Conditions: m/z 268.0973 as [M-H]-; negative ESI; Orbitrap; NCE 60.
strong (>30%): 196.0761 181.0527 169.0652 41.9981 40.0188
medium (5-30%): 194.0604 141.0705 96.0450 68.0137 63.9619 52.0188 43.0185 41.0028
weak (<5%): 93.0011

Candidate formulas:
C10H16N5O2P (+1.5 ppm), C16H15NO3 (-2.3 ppm), C7H17FN5O3P (-2.7 ppm), C9H12FN7O2 (+3.4 ppm); 11 CHNOPSFCl formulas within 5 ppm
Which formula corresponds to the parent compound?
C16H15NO3
Which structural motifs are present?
carboxylic acid; amide; benzene ring
Structure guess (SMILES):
O=C(NC1(C(=O)O)CCC1)c1ccc2ccccc2c1
